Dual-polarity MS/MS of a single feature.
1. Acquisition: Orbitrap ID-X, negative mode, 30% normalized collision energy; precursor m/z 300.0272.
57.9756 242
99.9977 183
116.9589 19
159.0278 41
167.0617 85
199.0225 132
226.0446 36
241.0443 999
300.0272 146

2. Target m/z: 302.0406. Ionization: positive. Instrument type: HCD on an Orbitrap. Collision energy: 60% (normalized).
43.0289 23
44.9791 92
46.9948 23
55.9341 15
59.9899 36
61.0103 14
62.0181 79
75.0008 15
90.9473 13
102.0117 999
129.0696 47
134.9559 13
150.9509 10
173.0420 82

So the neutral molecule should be 301.0345 from 300.0272 as [M-H]-; 301.0333 from 302.0406 as [M+H]+.
Write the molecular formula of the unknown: C14H11N3OS2
MS2 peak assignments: from the [M-H]- precursor, 199.0225 C12H7OS-, 159.0278 C10H7S-, 99.9977 C2H2N3S-, 57.9756 CNS-
Annotated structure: O=C(CSc1ccc2ccccc2c1)Nc1nncs1
